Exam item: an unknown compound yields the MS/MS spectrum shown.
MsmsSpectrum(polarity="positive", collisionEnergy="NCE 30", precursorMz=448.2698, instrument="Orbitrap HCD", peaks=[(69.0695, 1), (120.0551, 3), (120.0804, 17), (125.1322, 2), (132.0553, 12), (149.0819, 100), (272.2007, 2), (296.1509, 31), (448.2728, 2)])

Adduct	[M+H]+
Formula	C26H33N5O2
Smiles	CC(C)C1CCC(C(=O)NC(Cc2ccccc2)C(=O)NCc2nnc3ccccn23)CC1
